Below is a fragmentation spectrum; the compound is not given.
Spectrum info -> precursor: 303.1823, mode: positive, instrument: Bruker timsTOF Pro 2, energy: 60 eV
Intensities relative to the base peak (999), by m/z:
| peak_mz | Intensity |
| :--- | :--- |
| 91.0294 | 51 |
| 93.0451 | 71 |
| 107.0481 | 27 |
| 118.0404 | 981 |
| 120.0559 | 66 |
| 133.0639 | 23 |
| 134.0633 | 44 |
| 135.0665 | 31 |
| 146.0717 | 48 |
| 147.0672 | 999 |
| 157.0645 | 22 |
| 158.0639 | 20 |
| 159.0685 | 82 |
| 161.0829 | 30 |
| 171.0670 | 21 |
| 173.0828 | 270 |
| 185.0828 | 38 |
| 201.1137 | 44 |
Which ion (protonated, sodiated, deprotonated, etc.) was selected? [M+H]+
What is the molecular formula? C16H22N4O2
Structure, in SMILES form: c1nc(N2CCC(OCC3CCOC3)CC2)c2cc[nH]c2n1
